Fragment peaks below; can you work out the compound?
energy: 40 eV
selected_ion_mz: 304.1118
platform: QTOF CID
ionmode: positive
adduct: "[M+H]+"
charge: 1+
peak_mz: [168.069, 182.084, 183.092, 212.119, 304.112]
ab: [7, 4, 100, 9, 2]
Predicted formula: C15H17N3O2S
Suggested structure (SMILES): Nc1cccnc1-c1cccc(CN2CCCS2(=O)=O)c1
Name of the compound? 2-{[3-(3-aminopyridin-2-yl)phenyl]methyl}-1lambda6,2-thiazolidine-1,1-dione
